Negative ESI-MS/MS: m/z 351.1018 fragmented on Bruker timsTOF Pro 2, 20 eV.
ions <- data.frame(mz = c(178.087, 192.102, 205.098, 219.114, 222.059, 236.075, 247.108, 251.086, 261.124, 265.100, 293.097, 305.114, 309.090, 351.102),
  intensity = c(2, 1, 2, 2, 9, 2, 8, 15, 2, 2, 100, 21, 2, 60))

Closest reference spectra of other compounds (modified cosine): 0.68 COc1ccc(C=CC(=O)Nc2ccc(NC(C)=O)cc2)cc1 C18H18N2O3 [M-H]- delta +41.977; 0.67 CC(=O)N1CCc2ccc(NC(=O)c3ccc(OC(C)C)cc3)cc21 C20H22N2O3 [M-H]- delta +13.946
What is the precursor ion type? [M-H]-
Neutral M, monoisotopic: 352.1093
What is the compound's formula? C16H20N2O5S
Which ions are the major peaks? 305.114 C15H17N2O5-, 293.097 C14H17N2O3S-, 251.086 C12H15N2O2S-, 247.108 C13H15N2O3-, 222.059 C11H12NO2S-
Proposed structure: CC(=O)N1CSCC1C(=O)NCCc1ccc(OCC(=O)O)cc1
